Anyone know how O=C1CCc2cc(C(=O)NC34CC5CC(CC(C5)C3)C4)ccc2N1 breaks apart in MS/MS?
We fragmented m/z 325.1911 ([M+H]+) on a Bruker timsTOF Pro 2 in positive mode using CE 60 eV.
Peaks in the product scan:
m/z	RelativeIntensity	label
135.117	100	C10H15+
107.086	36	C8H11+
105.070	4	C8H9+
93.070	50	C7H9+
91.054	21	C7H7+
81.070	10	C6H9+
79.055	32	C6H7+
77.039	23	C6H5+
CCS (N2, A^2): 186.5
